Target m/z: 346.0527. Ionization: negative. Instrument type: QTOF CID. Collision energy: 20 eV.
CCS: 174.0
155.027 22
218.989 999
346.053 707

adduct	[M-H]-
neutral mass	347.0594
formula	C14H18ClNO5S
rdbe	6
smiles	O=C(O)C1CCCCN1S(=O)(=O)c1cc(Cl)cc(COC)c1
